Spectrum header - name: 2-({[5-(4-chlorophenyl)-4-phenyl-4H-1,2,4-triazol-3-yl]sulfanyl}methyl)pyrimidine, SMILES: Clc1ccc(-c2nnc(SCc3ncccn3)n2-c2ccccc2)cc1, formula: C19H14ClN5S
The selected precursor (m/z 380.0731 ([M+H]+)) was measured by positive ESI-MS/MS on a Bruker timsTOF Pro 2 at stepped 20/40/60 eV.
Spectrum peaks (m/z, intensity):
(81.0451,12) (C4H5N2+) / (92.0503,9) / (111.0005,7) / (119.0612,5) / (125.0176,70) (C5H5N2S+) / (149.0177,5) / (153.0223,9) / (214.0417,5) / (228.0452,6) / (256.0638,80) (C14H11ClN3+) / (286.0200,13) (C14H9ClN3S+) / (346.0850,4) / (380.0740,100) (C19H15ClN5S+)
Collision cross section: 187.6
